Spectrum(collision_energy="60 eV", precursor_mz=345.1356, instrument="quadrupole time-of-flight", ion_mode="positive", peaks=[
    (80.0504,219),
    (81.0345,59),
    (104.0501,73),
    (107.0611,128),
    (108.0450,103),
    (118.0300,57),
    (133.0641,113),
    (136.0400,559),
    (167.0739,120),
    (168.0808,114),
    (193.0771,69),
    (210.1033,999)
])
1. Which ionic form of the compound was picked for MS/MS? [M+H]+
2. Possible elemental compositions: C14H22Cl2N6 (+0.1 ppm), C20H16N4O2 (+2.9 ppm), C12H26ClFN4S2 (+3.4 ppm), C12H26ClN2O5P (+4.5 ppm); 71 CHNOPSFCl formulas within 10 ppm
3. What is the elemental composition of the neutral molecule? C20H16N4O2
4. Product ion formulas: 210.1033 C13H12N3+; 136.0400 C7H6NO2+; 80.0504 C5H6N+
5. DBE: 15
6. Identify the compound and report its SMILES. Cc1cc(=O)[nH]cc1C(=O)Nc1nc2ccccc2n1-c1ccccc1
